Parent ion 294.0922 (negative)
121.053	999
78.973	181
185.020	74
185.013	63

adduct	[M-H]-
formula	C13H17N3O3S
fragments	78.973 HNO2S-
rdbe	7
smiles	COc1ccc(S(=O)(=O)NC(C)c2ncc[nH]2)c(C)c1
instrument	Bruker timsTOF Pro 2
collision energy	60 eV
ccs	180.2
